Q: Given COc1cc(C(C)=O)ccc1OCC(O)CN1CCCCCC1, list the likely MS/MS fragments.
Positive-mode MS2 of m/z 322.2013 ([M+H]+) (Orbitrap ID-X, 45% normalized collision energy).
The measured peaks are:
322.202:11, 156.138:12, 138.127:25, 124.112:3, 112.112:100, 110.096:2,
98.096:9, 58.065:11
